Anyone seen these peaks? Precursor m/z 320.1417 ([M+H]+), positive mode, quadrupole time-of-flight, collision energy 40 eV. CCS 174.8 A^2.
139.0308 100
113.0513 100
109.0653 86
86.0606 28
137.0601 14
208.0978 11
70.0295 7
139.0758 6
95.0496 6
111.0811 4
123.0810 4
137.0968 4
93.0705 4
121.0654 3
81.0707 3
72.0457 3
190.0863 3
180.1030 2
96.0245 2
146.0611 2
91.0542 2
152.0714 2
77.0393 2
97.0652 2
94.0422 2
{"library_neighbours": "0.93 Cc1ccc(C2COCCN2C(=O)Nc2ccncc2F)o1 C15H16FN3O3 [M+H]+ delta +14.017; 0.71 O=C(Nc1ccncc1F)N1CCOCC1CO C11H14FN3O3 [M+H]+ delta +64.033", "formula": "C16H18FN3O3", "fragments": "208.0978 C11H14NO3+; 139.0758 C8H11O2+; 139.0308 C6H4FN2O+; 137.0601 C8H9O2+; 113.0513 C5H6FN2+; 109.0653 C7H9O+; 86.0606 C4H8NO+; 70.0295 C3H4NO+", "rdbe": "9", "smiles": "CCc1ccc(C2COCCN2C(=O)Nc2ccncc2F)o1"}
